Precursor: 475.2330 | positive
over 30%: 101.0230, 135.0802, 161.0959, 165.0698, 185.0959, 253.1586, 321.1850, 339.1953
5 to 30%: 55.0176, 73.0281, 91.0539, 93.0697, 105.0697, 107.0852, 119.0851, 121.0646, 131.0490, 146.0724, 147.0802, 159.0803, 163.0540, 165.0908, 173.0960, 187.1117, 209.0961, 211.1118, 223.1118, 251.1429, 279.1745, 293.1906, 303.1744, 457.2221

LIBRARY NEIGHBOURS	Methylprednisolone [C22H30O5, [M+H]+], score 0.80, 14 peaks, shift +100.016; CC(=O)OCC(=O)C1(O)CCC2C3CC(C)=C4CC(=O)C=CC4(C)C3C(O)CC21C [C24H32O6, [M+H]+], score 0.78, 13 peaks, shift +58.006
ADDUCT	[M+H]+
CANDIDATE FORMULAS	C26H34O8 (+0.7 ppm), C28H31FN4S (+0.8 ppm), C12H31F5N10O2S (-3.2 ppm), C21H34F4O7 (+3.5 ppm), C24H40Cl2N2OS (+4.0 ppm); 99 CHNOPSFCl formulas within 5 ppm
FORMULA	C26H34O8
CLASS	Lipids and lipid-like molecules > Steroids and steroid derivatives > Pregnane steroids
NAME	Methylprednisolone hemisuccinate
SMILES	CC1CC2C(C(O)CC3(C)C2CCC3(O)C(=O)COC(=O)CCC(=O)O)C2(C)C=CC(=O)C=C12
INSTRUMENT	Orbitrap ID-X, MSn scans merged into one pseudo-MS2
COLLISION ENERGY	NCE 15/20/40/60 merged
